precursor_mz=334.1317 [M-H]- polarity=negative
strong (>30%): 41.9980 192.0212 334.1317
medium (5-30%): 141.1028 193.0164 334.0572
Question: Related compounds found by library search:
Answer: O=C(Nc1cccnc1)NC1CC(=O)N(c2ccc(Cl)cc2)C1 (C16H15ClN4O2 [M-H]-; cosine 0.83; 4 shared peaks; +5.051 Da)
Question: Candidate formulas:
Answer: C17H22ClN3O2 (-3.2 ppm), C10H21F4N5OS (-3.9 ppm), C8H23F2N7OS2 (+4.8 ppm); 26 CHNOPSFCl formulas within 5 ppm
Question: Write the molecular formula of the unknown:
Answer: C17H22ClN3O2
Question: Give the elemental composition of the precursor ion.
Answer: C17H21ClN3O2-
Question: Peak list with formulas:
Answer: 141.1028 C7H13N2O-; 41.9980 CNO-
Question: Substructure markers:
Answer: 41.9980 = cyanate
Question: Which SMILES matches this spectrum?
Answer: CC1CCCN(C(=O)NC2CC(=O)N(c3ccc(Cl)cc3)C2)C1
Question: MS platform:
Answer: Orbitrap ID-X
Question: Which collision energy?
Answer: stepped or merged NCE 20/30/60
